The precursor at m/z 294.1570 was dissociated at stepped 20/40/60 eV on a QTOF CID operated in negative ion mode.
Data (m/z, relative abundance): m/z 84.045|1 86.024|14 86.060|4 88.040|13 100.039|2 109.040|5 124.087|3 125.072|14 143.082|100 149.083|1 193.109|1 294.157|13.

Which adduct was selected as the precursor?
[M-H]-
Which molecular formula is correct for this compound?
C13H21N5O3
Parent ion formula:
C13H20N5O3-
Which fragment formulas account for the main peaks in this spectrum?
143.082 C6H11N2O2-, 125.072 C6H9N2O-, 109.040 C5H5N2O-, 88.040 C3H6NO2-, 86.060 C4H8NO-, 86.024 C3H4NO2-
Translate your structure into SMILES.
CCc1cc(NC(=O)N2CCOC(C(=O)NC)C2)n(C)n1
Identify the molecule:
N4-(3-ethyl-1-methyl-1H-pyrazol-5-yl)-N2-methylmorpholine-2,4-dicarboxamide
